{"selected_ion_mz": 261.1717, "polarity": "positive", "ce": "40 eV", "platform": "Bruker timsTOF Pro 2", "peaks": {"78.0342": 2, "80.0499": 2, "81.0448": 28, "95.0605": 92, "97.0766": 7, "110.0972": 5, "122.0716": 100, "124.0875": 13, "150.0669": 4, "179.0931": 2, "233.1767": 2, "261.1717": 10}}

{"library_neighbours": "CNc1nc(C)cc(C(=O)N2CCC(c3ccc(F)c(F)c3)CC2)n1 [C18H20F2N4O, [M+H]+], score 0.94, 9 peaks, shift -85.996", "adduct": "[M+H]+", "formula": "C14H20N4O", "smiles": "CNc1nc(C)cc(C(=O)N2CC3CCCC3C2)n1"}
